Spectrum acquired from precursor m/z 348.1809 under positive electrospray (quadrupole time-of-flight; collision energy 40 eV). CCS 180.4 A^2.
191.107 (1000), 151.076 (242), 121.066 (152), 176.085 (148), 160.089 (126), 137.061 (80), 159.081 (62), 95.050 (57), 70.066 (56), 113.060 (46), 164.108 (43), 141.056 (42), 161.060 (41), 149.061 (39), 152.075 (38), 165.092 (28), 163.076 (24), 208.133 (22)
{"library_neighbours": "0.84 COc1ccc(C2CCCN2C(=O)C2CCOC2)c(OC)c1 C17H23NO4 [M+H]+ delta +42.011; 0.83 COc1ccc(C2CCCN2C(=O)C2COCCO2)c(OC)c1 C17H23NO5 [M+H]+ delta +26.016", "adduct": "[M+H]+", "formula": "C19H25NO5", "diagnostic_ions": "70.066 = pyrrolinium (proline/pyrrolidine immonium)", "smiles": "COc1ccc(C2CCCN2C(=O)C2CCC(C(=O)O)C2)c(OC)c1"}
